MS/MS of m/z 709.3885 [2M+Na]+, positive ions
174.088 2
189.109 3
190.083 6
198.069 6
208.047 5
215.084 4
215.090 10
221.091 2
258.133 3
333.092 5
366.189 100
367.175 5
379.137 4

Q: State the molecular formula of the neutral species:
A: C18H25N5O2
Q: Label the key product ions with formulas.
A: 258.133 C11H17N5NaO+; 215.090 C9H12N4NaO+
Q: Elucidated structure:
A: CCc1nc2n(n1)CCCC2NC(=O)NCCOc1ccccc1C
Q: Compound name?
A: 3-{2-ethyl-5H,6H,7H,8H-[1,2,4]triazolo[1,5-a]pyridin-8-yl}-1-[2-(2-methylphenoxy)ethyl]urea
Q: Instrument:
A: Bruker timsTOF Pro 2
Q: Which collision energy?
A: 60 eV
Q: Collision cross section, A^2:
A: 261.9
